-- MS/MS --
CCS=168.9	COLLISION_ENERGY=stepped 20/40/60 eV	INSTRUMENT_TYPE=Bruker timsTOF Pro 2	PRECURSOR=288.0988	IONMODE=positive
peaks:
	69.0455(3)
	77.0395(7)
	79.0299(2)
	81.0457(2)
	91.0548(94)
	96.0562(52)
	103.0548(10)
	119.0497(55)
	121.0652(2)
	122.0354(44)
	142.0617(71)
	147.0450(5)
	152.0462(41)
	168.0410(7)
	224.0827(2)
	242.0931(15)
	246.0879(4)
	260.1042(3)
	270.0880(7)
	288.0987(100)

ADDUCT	[M+H]+
CANDIDATE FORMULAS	C8H19Cl2N5O2 (-0.2 ppm), C14H13N3O4 (+3.2 ppm), C11H17ClF3NO2 (+5.3 ppm); 34 CHNOPSFCl formulas within 10 ppm
FORMULA	C14H13N3O4
PRECURSOR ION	C14H14N3O4+
FRAGMENTS	242.0931 C13H12N3O2+, 152.0462 C6H6N3O2+, 142.0617 C5H8N3O2+, 122.0354 C5H4N3O+, 119.0497 C8H7O+, 103.0548 C8H7+, 96.0562 C4H6N3+, 91.0548 C7H7+
GROUPS	carboxylic acid, amide, benzene ring, pyrazole
SMILES	O=C(O)Cn1ccc(NC(=O)C2Cc3ccccc3O2)n1
